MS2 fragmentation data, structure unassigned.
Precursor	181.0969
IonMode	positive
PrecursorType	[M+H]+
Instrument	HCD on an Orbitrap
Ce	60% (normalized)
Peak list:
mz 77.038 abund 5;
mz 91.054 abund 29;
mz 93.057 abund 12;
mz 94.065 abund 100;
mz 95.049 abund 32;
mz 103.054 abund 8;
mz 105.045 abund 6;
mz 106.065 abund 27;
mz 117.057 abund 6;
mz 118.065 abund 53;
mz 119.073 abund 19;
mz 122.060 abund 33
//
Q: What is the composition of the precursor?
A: C9H13N2O2+
Q: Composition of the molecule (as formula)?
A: C9H12N2O2
Q: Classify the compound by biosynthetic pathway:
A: Amino acids and Peptides / Small peptides
Q: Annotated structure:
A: Nc1ccc(CC(N)C(=O)O)cc1
Q: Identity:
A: 4-Amino-L-Phenylalanine
